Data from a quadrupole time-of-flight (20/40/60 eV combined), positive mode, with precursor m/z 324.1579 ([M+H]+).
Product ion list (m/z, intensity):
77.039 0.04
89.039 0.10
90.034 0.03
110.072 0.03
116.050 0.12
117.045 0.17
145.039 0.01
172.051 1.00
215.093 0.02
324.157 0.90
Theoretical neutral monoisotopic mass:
323.1495
Formula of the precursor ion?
C16H18N7O+
Assign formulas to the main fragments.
172.051 C9H6N3O+; 117.045 C7H5N2+; 77.039 C6H5+
Formula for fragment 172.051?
C9H6N3O+
Q: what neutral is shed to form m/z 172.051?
C7H12N4
Are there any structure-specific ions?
77.039 = phenyl
Write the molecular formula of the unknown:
C16H17N7O
How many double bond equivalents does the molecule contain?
12
Present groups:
amide; benzene ring
Give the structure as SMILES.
n12c(CC)nnc1CN(C(=O)c1cnn(-c3ccccc3)n1)CC2
